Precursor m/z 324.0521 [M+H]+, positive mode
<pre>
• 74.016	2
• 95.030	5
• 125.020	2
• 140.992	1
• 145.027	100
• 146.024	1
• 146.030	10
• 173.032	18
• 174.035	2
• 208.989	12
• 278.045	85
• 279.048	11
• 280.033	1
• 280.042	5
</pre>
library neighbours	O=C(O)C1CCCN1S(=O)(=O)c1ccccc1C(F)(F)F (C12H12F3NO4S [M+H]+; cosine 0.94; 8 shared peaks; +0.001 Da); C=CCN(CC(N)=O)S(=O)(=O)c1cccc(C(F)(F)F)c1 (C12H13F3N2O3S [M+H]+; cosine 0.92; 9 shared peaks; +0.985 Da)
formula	C12H12F3NO4S
neutral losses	CH2O2 (formic acid (or H2O + CO)) to 278.045
smiles	O=C(O)C1CCCN1S(=O)(=O)c1cccc(C(F)(F)F)c1
instrument	Bruker timsTOF Pro 2
collision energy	20/40/60 eV combined
ccs	160.9
